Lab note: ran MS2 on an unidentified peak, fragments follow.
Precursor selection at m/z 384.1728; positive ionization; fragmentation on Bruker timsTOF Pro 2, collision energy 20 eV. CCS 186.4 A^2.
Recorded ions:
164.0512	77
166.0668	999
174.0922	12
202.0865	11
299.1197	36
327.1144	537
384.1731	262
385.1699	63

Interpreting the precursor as [M+H]+ gives M = 384.1728 - 1.0073, i.e. 383.1655 Da.
Of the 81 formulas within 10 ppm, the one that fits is C21H22FN3O3 (+2.6 ppm, RDBE 12).
Proposed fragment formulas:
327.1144 C18H16FN2O3+, loss of C3H7N
299.1197 C17H16FN2O2+, loss of C4H7NO
166.0668 C9H9FNO+, loss of C12H14N2O2
164.0512 C9H7FNO+, loss of C12H16N2O2
Cleaved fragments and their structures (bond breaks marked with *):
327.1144 *C(=O)c1cccc(CNC(=O)CN2CCOc3cccc(F)c32)c1
299.1197 *c1cccc(CNC(=O)CN2CCOc3cccc(F)c32)c1
166.0668 *CN1CCOc2cccc(F)c21
164.0512 *CN1CCOc2cccc(F)c21
Assigned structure O=C(CN1CCOc2cccc(F)c21)NCc1cccc(C(=O)NC2CC2)c1; molecular formula C21H22FN3O3.
